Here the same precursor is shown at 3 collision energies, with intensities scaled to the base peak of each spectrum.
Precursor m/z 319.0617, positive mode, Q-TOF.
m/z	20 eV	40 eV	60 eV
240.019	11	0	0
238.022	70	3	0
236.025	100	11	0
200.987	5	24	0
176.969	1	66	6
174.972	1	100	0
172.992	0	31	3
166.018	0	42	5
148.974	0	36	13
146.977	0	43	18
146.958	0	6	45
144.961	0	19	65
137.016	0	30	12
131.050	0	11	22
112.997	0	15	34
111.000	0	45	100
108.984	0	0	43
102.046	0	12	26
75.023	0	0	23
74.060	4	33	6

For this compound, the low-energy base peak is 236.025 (C9H12Cl2NO2+) and the high-energy base peak is 111.000 (C6H4Cl+).
- How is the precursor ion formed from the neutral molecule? [M+H]+
- Chemical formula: C13H16Cl2N2O3
- What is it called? 1-[3-(2,3-dichlorophenoxy)-2-hydroxypropyl]-3-(prop-2-en-1-yl)urea
- Structure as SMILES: C=CCNC(=O)NCC(O)COc1cccc(Cl)c1Cl
